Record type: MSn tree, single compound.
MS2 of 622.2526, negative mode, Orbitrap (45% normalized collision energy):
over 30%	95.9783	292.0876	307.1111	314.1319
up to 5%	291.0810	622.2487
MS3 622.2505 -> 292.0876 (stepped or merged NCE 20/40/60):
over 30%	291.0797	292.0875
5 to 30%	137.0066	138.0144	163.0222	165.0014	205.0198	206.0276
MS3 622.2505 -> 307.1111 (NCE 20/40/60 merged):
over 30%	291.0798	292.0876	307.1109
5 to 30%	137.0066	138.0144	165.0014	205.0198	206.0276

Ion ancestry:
C32H40N5O4S2- -(C17H21N3OS)-> C15H19N2O3S-
Q: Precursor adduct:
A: [M-H]-
Q: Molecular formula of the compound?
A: C32H41N5O4S2
Q: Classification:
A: Benzenoids > Benzene and substituted derivatives > Toluenes
Q: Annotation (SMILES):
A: O=C(Nc1ncc(Sc2cc(C(=O)N3CCN(C(C)=O)CC3)c(OC)cc2C)s1)c1ccc(CNC(C)C(C)(C)C)cc1
